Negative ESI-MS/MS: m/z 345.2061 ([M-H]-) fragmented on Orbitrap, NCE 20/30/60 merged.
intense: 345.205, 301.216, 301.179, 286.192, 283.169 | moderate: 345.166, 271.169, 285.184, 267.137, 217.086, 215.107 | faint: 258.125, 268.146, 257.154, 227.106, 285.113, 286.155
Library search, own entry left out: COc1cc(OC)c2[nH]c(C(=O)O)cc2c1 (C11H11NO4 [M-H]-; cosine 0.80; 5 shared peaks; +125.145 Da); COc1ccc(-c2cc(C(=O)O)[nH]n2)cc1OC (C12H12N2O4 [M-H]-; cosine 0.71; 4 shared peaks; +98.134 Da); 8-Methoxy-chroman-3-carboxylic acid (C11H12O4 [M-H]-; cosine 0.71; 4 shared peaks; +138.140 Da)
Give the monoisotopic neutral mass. 346.2144
Give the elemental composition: C21H30O4
Write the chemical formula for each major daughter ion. 301.216 C20H29O2-, 301.179 C19H25O3-, 286.192 C19H26O2-, 285.184 C19H25O2-, 283.169 C19H23O2-, 271.169 C18H23O2-, 267.137 C18H19O2-, 217.086 C13H13O3-
In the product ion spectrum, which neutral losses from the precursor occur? CO2 (carbon dioxide) to 301.216
What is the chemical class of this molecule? Prenol lipids / Diterpenoids
Which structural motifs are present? carboxylic acid; phenol; methoxy; benzene ring
What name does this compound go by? 12-O-Methylcarnosic acid
Write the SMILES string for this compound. c1(C(C)C)cc2c(c(O)c1OC)C1(C(=O)O)CCCC(C)(C)C1CC2
